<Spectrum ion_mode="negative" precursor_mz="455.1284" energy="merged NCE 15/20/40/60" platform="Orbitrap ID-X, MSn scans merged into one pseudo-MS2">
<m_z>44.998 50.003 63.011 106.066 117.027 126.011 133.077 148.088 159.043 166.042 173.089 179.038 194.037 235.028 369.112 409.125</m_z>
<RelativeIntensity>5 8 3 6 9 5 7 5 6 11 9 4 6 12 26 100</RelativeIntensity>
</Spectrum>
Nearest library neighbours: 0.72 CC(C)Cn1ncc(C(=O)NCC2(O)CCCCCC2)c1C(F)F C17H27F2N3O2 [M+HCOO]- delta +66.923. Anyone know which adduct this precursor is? [M+HCOO]-. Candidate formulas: C21H24ClFO5 (+1.4 ppm), C19H21ClF2N4O2 (-4.7 ppm), C13H21F3N8S2 (+4.7 ppm); 101 CHNOPSFCl formulas within 5 ppm. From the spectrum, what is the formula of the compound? C19H21ClF2N4O2. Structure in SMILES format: CC(C)Cn1ncc(C(=O)NC2CCN(c3ccc(Cl)cc3)C2=O)c1C(F)F.
